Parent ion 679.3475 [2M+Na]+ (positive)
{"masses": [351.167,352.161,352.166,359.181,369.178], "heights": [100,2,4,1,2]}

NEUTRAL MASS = 328.1787
FORMULA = C19H24N2O3
PRECURSOR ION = C38H48N4NaO6+
INSTRUMENT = Bruker timsTOF Pro 2
COLLISION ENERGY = 40 eV
CCS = 267.6
